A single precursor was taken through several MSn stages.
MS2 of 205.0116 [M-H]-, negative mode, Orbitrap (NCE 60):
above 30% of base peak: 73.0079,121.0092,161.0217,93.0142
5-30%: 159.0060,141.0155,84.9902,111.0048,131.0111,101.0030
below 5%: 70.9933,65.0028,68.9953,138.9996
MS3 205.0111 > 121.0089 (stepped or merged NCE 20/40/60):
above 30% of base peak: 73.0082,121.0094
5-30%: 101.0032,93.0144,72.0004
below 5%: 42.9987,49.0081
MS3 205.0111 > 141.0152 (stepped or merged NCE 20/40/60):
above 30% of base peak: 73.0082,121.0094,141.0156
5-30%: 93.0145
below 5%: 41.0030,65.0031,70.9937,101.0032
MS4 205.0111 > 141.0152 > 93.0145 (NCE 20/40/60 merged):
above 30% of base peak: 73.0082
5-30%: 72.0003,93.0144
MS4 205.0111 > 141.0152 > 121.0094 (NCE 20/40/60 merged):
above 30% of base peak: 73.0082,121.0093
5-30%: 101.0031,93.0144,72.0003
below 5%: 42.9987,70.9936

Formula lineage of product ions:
C8H4F3O3- -(CH2F2O2)-> C7H2FO-
C8H4F3O3- -(CHFO2)-> C7H3F2O- -(CHFO)-> C6H2F-
C8H4F3O3- -(CHFO2)-> C7H3F2O- -(FH)-> C7H2FO-
formula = C8H5F3O3
smiles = O=C(O)c1cc(O)cc(C(F)(F)F)c1
